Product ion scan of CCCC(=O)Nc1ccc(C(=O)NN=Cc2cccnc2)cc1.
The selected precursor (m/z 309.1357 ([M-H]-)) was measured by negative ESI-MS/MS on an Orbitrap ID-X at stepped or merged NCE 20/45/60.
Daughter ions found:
41.9980 (19), 92.0499 (13), 117.0452 (22), 118.0292 (9), 135.0557 (3), 161.0838 (4), 162.0916 (23), 187.0867 (12), 205.0973 (4), 279.1130 (6), 281.1287 (9), 309.1348 (100)
